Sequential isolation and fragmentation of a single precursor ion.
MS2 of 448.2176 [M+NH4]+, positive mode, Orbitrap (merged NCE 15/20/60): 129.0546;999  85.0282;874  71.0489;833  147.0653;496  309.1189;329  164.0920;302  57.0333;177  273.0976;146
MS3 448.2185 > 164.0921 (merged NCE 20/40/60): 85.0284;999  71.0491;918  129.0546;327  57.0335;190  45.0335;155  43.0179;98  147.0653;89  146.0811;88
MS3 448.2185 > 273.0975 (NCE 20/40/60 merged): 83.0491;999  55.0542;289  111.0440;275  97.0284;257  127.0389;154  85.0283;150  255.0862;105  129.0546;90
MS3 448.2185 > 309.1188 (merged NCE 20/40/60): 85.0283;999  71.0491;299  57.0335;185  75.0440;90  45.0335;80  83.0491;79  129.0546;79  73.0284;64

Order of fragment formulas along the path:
C20H34NO10+ -(C8H17NO3)-> C12H17O7+
C20H34NO10+ -(C8H13NO)-> C12H21O9+
1. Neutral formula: C20H30O10
2. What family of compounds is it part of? Organic oxygen compounds > Organooxygen compounds > Carbohydrates and carbohydrate conjugates
3. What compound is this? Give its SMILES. CC1OC(OCC2OC(OCCc3ccccc3)C(O)C(O)C2O)C(O)C(O)C1O
4. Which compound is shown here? 2-Phenylethyl D-rutinoside
5. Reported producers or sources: Atractylodes lancea, Atractylodes japonica
